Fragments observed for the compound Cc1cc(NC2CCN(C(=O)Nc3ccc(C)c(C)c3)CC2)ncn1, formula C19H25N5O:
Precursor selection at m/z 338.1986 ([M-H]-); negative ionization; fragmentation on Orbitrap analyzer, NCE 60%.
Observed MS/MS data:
+++ [>30%]:
108.0564 [C5H6N3-],191.1298 [C10H15N4-]
++ [5-30%]:
134.0719 [C7H8N3-]
+ [<5%]:
189.1143 [C10H13N4-]
